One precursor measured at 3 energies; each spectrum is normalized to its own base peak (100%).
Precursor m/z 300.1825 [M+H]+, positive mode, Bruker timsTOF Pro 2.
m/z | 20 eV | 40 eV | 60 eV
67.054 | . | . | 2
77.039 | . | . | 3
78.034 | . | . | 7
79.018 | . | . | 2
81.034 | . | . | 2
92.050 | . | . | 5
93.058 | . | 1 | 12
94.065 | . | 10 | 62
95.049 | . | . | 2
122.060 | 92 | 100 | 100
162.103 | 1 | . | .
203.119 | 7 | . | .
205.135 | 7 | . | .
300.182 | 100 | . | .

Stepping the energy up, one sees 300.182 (C16H22N5O+) lose its lead to 122.060 (C7H8NO+).
- What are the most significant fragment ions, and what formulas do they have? 122.060 C7H8NO+; 94.065 C6H8N+; 93.058 C6H7N+
- Formula: C16H21N5O
- Proposed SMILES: COc1ccc(CN2CCC(Nc3cccnn3)CC2)cn1
